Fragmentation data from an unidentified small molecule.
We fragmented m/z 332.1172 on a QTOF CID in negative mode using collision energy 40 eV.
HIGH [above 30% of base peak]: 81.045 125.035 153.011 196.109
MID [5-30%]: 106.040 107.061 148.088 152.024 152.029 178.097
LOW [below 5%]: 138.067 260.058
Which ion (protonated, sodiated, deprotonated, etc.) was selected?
[M-H]-
Which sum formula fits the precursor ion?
C17H19ClN3O2-
What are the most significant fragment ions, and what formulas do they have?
196.109 C9H14N3O2-; 178.097 C9H12N3O-; 153.011 C8H6ClO-; 148.088 C8H10N3-; 81.045 C4H5N2-
Neutral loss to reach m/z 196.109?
C8H5Cl
What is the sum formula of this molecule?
C17H20ClN3O2
Substructures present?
amide; benzene ring; morpholine; imidazole; aryl chloride
Identify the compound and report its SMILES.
Cc1[nH]cnc1C(=O)N1CC(c2cccc(Cl)c2)OCC1(C)C
